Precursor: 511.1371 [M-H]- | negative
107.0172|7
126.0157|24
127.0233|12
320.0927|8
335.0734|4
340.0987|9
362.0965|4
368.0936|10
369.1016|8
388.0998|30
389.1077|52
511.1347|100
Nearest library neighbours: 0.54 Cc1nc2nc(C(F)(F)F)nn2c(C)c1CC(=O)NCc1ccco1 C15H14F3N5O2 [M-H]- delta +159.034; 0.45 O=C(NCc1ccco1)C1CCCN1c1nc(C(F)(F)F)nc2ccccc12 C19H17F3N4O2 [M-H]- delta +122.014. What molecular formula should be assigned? C24H22F2N6O3S. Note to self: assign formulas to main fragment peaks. 126.0157 C6H2F2N-, 107.0172 C3H7O2S-. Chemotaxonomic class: Organic oxygen compounds > Organooxygen compounds > Carbonyl compounds. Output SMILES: CCN(C)S(=O)(=O)Nc1ccc(F)c(C(=O)c2c[nH]c3ncc(-c4cnc(C5CC5)nc4)cc23)c1F. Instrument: Orbitrap ID-X. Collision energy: NCE 20/45/60 merged.
